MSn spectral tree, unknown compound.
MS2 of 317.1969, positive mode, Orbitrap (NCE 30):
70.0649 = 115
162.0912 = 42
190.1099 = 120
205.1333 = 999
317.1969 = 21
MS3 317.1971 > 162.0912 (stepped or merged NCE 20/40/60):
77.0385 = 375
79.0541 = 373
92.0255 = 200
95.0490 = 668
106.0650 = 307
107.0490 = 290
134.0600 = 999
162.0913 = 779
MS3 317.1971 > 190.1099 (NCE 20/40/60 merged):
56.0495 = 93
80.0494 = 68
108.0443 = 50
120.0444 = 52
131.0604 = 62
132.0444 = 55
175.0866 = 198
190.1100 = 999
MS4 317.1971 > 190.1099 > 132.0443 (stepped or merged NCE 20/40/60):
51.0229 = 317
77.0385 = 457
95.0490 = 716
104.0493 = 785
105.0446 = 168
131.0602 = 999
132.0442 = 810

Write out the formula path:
C17H25N4O2+ -(C7H13N3O)-> C10H12NO+
C17H25N4O2+ -(C6H11N2O)-> C11H14N2O+ -(C3H8N)-> C8H6NO+
{"adduct": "[M+H]+", "formula": "C17H24N4O2", "smiles": "C1CN(c2ccccc2OC)CCN1Cc1nc(C(C)C)no1"}
